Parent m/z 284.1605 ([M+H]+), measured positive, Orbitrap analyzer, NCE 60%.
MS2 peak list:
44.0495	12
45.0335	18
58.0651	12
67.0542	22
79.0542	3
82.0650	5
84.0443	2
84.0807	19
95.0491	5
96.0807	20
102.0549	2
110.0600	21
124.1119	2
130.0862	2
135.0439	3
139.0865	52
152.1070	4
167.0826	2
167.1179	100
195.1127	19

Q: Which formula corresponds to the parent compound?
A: C13H21N3O4
Q: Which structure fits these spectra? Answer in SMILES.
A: C12(CCCC1)NC(=O)N(CCCNC(=O)COC)C2=O
